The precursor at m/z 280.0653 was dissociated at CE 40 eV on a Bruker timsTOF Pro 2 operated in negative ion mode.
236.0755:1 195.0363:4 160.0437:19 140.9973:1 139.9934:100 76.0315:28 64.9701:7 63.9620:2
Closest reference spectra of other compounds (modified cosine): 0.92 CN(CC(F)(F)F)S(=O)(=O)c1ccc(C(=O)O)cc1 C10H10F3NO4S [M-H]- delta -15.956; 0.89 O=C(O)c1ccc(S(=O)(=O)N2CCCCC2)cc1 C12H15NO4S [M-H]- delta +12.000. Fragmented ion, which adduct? [M-H]-. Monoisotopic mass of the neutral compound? 281.0722. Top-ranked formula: C13H15NO4S. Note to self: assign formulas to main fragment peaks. 195.0363 C9H9NO2S-, 160.0437 C6H10NO2S-, 139.9934 C6H4O2S-, 76.0315 C6H4-, 64.9701 HO2S-. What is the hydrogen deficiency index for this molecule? 7. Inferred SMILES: O=S(=O)(c1ccc(C(=O)O)cc1)N(CC=C)CC=C.
